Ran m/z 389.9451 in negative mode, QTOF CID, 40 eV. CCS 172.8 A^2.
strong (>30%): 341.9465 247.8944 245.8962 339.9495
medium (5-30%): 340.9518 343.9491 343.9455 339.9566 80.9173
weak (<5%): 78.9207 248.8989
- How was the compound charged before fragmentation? [M-H]-
- State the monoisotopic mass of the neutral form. 390.9535
- Precursor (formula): C13H8BrClF2N3O2-
- Assigned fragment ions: 339.9566 C12H5BrF2N3O2-; 339.9495 C12H8BrClN3O2-; 245.8962 C7H2BrClNO2-; 78.9207 Br-
- The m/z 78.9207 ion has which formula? Br-
- Loss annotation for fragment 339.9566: CH3Cl
- Characteristic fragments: 78.9207 = bromide
- Assigned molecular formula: C13H9BrClF2N3O2
- rdbe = 9
- Functional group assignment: amide; benzene ring; aryl chloride; aryl bromide
- What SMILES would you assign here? Cc1cnc(C(=O)Nc2cc(Cl)cc(Br)c2OC(F)F)cn1
- Chemical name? N-[3-bromo-5-chloro-2-(difluoromethoxy)phenyl]-5-methylpyrazine-2-carboxamide
